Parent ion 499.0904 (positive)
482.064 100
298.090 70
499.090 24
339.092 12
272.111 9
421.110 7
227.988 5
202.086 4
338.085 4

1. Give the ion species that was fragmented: [M+H]+
2. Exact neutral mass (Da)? 498.0839
3. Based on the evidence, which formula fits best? C25H23ClN2O3S2
4. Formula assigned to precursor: C25H24ClN2O3S2+
5. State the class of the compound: Organoheterocyclic compounds > Oxazinanes > Morpholines
6. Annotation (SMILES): O=C1NC(c2ccc(N3CCOCC3)cc2)(c2ccsc2)CC(O)=C1Sc1ccccc1Cl
7. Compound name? GNE-140
8. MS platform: Orbitrap ID-X
9. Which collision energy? 20% (normalized)
